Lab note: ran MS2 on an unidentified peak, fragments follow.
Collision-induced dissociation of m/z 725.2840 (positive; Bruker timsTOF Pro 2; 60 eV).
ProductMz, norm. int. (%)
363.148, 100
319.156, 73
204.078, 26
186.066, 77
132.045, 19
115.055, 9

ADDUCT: [2M+H]+
FORMULA: C20H18N4O3
RDBE: 14
SMILES: Cc1cc(-n2cncn2)ccc1C(=O)N1Cc2ccccc2CC1C(=O)O
